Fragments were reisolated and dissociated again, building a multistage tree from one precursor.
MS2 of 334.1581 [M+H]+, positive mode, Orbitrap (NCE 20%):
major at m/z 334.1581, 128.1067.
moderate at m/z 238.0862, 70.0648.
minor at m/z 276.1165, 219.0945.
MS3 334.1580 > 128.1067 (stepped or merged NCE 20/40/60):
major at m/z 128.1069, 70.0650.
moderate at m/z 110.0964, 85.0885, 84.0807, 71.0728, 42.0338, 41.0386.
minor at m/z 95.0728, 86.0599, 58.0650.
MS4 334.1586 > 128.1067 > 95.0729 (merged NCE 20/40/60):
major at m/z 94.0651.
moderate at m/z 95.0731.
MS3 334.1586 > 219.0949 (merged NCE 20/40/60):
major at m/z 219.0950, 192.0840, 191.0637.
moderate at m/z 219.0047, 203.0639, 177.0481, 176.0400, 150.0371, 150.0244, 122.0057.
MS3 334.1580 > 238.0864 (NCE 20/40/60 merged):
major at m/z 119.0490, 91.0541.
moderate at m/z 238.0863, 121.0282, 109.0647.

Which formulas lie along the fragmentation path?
C17H24N3O2S+ -(C10H10N2OS)-> C7H14NO+ -(CH5O)-> C6H9N+
C17H24N3O2S+ -(C5H9NO2)-> C12H15N2S+
Formula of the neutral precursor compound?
C17H23N3O2S
Write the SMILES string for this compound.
CC1CN(CC(=O)Nc2sc3c(c2C#N)CCCC3)CC(C)O1
